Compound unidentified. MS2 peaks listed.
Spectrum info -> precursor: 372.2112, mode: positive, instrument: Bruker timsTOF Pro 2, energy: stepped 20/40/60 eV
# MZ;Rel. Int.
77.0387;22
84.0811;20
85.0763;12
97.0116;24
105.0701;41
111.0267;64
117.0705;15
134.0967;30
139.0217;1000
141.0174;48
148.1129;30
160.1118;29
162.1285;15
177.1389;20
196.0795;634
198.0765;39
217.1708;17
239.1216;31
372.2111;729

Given [M+H]+, one obtains M = 372.2112 - 1.0073 = 371.2039 Da.
Accurate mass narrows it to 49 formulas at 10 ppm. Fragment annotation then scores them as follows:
C18H30FN3O2S -1.0 ppm, 98%
C21H29N3OS +2.1 ppm, 96%
C19H34NO2PS -2.3 ppm, 94%
C20H34ClNOS -2.8 ppm, 94%
C18H33N3OS2 -7.0 ppm, 96%
Both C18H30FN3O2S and C21H29N3OS rationalize the MS/MS pattern to the same extent, and the correct formula is C21H29N3OS (+2.1 ppm, RDBE 9).
Assigned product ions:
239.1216 C12H19N2OS+, loss of C9H11N
196.0795 C10H14NOS+, loss of C11H16N2
139.0217 C7H7OS+, loss of C14H23N3
134.0967 C9H12N+, loss of C12H18N2OS
111.0267 C6H7S+, loss of C15H23N3O
105.0701 C8H9+, loss of C13H21N3OS
Which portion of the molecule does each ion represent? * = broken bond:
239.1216 *CCN(*)CCCNC(=O)c1sccc1CC
196.0795 *CCCNC(=O)c1sccc1CC
139.0217 *C(=O)c1sccc1CC
134.0967 *C(CN(*)C)c1ccccc1
These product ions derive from CCc1ccsc1C(=O)NCCCN1CCN(C)CC1c1ccccc1, molecular formula C21H29N3OS.
